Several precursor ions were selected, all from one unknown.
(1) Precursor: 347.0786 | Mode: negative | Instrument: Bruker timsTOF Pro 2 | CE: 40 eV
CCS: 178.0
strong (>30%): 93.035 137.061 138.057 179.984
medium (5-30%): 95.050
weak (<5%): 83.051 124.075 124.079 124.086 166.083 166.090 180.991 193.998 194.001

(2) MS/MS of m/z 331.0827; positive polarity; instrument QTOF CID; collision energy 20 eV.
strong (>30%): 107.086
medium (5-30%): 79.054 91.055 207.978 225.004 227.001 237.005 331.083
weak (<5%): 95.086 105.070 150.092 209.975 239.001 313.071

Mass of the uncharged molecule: 348.0859 from 347.0786 as [M-H]-, 348.0860 from 331.0827 as [M+H-H2O]+.
MolecularFormula: C15H16ClF3N2O2. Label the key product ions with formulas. from the [M-H]- precursor, 179.984 C6H2ClF3N-, 138.057 C7H8NO2-, 137.061 C8H9O2-, 95.050 C6H7O-. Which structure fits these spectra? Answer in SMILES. O=C(NCC1(C2(O)CCC2)CC1)c1ncc(C(F)(F)F)cc1Cl.
